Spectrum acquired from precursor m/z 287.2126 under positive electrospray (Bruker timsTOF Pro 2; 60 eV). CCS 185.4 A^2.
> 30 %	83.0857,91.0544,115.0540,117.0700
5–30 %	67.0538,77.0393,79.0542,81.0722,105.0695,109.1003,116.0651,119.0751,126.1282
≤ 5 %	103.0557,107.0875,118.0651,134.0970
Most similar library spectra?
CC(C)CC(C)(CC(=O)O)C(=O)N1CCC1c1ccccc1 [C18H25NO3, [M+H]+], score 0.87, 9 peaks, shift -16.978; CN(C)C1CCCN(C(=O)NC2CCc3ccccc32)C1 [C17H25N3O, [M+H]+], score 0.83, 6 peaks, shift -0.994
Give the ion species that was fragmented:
[M+H]+
Computed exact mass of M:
286.2045
MolecularFormula:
C18H26N2O
Hallmark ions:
91.0544 = benzyl/tropylium; 77.0393 = phenyl
Structure, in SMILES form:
NC(CC1CCCCC1)C(=O)NC1CC1c1ccccc1
